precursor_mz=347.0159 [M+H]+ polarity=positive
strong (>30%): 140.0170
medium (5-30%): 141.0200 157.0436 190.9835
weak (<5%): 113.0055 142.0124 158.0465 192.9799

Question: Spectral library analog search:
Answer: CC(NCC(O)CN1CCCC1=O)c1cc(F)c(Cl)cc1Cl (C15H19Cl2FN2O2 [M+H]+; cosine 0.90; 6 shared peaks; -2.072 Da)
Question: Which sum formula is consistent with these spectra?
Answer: C14H13Cl2FN2OS
Question: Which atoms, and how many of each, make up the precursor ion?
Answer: C14H14Cl2FN2OS+
Question: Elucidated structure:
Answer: CC(NCc1cc(C(N)=O)cs1)c1cc(F)c(Cl)cc1Cl
Question: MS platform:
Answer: Bruker timsTOF Pro 2
Question: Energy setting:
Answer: 20 eV
Question: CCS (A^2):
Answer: 177.7
